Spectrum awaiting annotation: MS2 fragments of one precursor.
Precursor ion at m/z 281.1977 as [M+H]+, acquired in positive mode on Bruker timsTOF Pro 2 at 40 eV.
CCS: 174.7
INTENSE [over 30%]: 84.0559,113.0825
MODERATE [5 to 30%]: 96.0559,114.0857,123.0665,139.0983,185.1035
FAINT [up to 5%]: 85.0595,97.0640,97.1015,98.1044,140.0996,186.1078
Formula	C14H24N4O2
Name	2-(cycloheptyloxy)-N-[(4-methyl-4H-1,2,4-triazol-3-yl)methyl]propanamide
Smiles	CC(OC1CCCCCC1)C(=O)NCc1nncn1C
